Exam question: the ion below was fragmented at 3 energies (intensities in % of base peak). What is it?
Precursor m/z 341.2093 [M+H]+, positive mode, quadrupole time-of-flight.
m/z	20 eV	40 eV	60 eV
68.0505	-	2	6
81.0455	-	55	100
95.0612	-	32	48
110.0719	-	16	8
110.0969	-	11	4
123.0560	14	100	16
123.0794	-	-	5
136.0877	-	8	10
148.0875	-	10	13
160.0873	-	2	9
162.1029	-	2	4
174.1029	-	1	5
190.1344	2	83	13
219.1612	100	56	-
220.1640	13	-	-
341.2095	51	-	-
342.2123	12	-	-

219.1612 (C12H19N4+) rules the low-energy spectrum, and 81.0455 (C4H5N2+) rules the high-energy one.
Which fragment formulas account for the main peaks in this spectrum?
219.1612 C12H19N4+, 190.1344 C11H16N3+, 148.0875 C8H10N3+, 136.0877 C7H10N3+, 123.0560 C6H7N2O+, 110.0969 C7H12N+, 110.0719 C5H8N3+, 95.0612 C5H7N2+
Elemental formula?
C18H24N6O
What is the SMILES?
O=C(CCc1c[nH]cn1)N1CC(c2nc(C3CC3)n[nH]2)C(C2CC2)C1
